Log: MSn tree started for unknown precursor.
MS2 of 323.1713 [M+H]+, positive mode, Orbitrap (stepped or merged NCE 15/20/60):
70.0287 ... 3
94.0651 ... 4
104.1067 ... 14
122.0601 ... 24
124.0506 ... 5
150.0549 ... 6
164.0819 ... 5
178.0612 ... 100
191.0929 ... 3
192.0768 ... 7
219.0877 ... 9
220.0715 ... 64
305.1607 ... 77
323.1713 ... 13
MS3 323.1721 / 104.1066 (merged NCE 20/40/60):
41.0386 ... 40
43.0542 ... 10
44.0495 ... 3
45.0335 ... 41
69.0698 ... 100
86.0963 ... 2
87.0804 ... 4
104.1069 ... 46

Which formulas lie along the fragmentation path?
C15H23N4O4+, minus C10H9N3O3 gives C5H14NO+
What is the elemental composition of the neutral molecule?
C15H22N4O4
Deduced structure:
C(O)C(NC(=O)CCc1c(C)[nH]c2cc(=O)[nH]n2c1=O)C(C)C
